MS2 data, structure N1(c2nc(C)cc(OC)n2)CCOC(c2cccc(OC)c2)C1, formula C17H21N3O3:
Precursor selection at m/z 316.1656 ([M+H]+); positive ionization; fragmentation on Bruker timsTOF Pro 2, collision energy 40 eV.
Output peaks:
• (83.0614, 16) C4H7N2+
• (84.0456, 9) C4H6NO+
• (123.0577, 45)
• (150.0668, 8) C7H8N3O+
• (151.0747, 17) C9H11O2+
• (164.0824, 39) C8H10N3O+
• (166.0618, 7) C7H8N3O2+
• (166.0982, 100) C8H12N3O+
• (194.0931, 7) C9H12N3O2+
• (270.1244, 13) C15H16N3O2+
• (272.1401, 13) C15H18N3O2+
